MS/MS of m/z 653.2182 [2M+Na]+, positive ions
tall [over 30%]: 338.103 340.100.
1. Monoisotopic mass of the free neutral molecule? 315.1138
2. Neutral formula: C17H18ClN3O
3. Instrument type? Bruker timsTOF Pro 2
4. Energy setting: 20/40/60 eV combined
5. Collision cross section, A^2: 259.0
